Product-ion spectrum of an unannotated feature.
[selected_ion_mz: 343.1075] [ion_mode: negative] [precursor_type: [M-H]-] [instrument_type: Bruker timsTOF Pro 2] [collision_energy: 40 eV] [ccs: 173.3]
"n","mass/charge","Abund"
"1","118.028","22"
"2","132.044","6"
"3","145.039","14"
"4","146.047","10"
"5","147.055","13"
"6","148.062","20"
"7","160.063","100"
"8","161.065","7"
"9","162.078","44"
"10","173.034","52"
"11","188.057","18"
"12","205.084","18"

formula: C16H17ClN6O
smiles: CN(CC(=O)NCCc1ccc(Cl)cc1)c1ncnc2nc[nH]c12
name: N-[2-(4-chlorophenyl)ethyl]-2-[methyl(7H-purin-6-yl)amino]acetamide
